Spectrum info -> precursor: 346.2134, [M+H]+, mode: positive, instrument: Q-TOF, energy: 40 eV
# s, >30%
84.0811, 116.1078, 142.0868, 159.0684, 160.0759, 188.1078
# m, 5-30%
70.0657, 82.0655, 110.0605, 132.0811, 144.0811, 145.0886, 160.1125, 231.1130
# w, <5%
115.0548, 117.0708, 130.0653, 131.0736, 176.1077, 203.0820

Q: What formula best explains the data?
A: C19H27N3O3
Q: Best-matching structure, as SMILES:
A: CCOc1cccc2[nH]cc(CCNC(=O)N3CCCC(OC)C3)c12
